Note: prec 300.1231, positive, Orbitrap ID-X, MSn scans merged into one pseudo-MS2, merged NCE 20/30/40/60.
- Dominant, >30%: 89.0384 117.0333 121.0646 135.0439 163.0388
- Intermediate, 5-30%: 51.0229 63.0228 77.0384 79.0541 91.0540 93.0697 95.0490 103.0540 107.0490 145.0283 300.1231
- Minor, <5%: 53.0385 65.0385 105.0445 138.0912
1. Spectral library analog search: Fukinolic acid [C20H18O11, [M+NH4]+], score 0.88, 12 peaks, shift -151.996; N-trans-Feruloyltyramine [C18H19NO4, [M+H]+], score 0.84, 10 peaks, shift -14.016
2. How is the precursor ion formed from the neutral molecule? [M+H]+
3. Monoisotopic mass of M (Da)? 299.1158
4. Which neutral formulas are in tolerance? C17H17NO4 (+0.2 ppm), C15H19F2NOS (+0.9 ppm), C14H18FNO5 (-3.6 ppm); 17 CHNOPSFCl formulas within 5 ppm
5. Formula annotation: C17H17NO4
6. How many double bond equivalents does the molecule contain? 10
7. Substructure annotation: amide; phenol; benzene ring
8. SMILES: O=C(C=Cc1ccc(O)c(O)c1)NCCc1ccc(O)cc1
9. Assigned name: n-trans-caffeoyltyramine
